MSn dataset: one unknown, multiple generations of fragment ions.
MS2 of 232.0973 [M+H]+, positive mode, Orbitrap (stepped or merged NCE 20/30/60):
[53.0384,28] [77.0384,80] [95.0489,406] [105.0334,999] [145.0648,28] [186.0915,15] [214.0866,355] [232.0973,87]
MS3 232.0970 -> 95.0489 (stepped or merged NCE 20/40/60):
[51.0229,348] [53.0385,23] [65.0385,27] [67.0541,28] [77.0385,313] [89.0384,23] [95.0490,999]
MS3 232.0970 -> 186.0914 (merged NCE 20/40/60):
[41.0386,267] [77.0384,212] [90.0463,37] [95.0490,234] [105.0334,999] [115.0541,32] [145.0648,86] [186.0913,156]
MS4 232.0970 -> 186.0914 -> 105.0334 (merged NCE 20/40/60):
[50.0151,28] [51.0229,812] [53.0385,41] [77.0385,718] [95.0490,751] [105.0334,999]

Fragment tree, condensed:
C13H14NO3+ -(C7H7NO2)-> C6H7O+
C13H14NO3+ -(CH2O2)-> C12H12NO+ -(C5H7N)-> C7H5O+
Write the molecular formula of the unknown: C13H13NO3
Resolved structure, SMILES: O=C(c1ccccc1)N1CC2CC1(C(=O)O)C2
